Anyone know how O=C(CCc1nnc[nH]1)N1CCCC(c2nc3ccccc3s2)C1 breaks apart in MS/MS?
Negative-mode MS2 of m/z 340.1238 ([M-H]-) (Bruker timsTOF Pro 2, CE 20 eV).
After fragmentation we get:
139.0626 (100)[C5H7N4O-] 340.1244 (54)[C17H18N5OS-] 188.0540 (14)[C11H10NS-] 122.0363 (13)[C5H4N3O-] 121.0521 (5)[C5H5N4-]
Ion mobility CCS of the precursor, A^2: 184.4
